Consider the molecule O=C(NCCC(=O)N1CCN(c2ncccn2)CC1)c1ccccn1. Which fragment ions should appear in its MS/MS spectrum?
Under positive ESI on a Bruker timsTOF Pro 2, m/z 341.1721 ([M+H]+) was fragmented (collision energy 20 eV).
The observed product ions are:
122.072:24 C6H8N3+
123.056:133 C6H7N2O+
135.056:120 C7H7N2O+
165.114:549 C8H13N4+
171.022:34
173.019:24
177.067:1000 C9H9N2O2+
213.068:21
219.124:67 C11H15N4O+
229.133:187
341.173:273 C17H21N6O2+
